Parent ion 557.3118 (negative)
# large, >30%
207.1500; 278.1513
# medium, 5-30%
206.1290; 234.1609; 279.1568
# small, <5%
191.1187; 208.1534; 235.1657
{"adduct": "[2M-H]-", "formula": "C14H21N3O3", "fragments": "278.1513 C14H20N3O3-, 234.1609 C13H20N3O-, 206.1290 C11H16N3O-", "smiles": "CCn1cc(C(=O)N(CC(=O)O)C2CCCCC2)cn1", "instrument": "Bruker timsTOF Pro 2", "collision_energy": "20/40/60 eV combined", "ccs": "235.8"}
